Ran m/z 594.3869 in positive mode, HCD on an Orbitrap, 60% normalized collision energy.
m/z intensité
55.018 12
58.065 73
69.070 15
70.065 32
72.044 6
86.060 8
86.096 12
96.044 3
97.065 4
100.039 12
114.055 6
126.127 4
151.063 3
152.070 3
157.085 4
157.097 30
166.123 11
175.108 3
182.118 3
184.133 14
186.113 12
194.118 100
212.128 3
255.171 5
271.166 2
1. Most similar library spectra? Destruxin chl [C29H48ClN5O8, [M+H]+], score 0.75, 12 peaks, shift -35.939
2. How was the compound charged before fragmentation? [M+H]+
3. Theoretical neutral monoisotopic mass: 593.3788
4. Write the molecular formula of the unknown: C30H51N5O7
5. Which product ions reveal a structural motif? 86.096 = leucine/isoleucine immonium; 70.065 = pyrrolinium (proline/pyrrolidine immonium)
6. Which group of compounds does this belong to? Organic acids and derivatives > Peptidomimetics > Depsipeptides
7. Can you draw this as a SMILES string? CCC(C)C1NC(=O)C2CCCN2C(=O)C(CC(C)C)OC(=O)CCNC(=O)C(C)N(C)C(=O)C(C(C)C)N(C)C1=O
8. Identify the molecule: Destruxin B
9. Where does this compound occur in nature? Metarhizium anisopliae, Alternaria brassicae
